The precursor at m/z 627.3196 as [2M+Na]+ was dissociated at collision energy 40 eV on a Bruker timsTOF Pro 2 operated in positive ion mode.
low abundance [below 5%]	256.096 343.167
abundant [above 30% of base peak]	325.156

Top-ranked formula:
C15H19FN6
Unsaturation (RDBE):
9
What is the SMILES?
CCCn1nnnc1CN(CC)Cc1ccc(C#N)cc1F
Can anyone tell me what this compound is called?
4-({ethyl[(1-propyl-1H-1,2,3,4-tetrazol-5-yl)methyl]amino}methyl)-3-fluorobenzonitrile
